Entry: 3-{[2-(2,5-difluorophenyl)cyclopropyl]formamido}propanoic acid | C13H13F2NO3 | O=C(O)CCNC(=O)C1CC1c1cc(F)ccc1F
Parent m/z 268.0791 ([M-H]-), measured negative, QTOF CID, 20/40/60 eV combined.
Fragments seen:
high, above 30% of base peak at m/z 196.058 [C10H8F2NO-], 268.079 [C13H12F2NO3-], 176.051 [C10H7FNO-].
low, below 5% at m/z 133.046 [C9H6F-], 148.057 [C9H7FN-].
CCS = 168.9
